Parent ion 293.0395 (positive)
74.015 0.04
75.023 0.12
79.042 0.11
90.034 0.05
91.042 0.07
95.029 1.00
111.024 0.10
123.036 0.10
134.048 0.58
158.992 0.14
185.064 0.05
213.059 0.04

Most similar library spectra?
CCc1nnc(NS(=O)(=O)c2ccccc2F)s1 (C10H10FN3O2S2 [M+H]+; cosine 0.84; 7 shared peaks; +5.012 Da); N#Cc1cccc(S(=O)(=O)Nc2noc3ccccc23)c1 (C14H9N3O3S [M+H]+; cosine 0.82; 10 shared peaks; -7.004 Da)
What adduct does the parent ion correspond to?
[M+H]+
Which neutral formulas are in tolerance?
C13H9FN2O3S (+1.5 ppm), C10H8ClF3N4O (-5.6 ppm), C6H12ClF2N4O3P (+6.4 ppm), C7H14ClFN2O5S (+9.0 ppm); 68 CHNOPSFCl formulas within 10 ppm
Neutral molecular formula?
C13H9FN2O3S
Can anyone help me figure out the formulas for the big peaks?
158.992 C6H4FO2S+; 134.048 C7H6N2O+; 95.029 C6H4F+; 91.042 C6H5N+; 75.023 C6H3+
Which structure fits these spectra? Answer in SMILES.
O=S(=O)(Nc1noc2ccccc12)c1ccccc1F
Which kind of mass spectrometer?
Bruker timsTOF Pro 2
CE:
40 eV
Collision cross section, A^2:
156.4
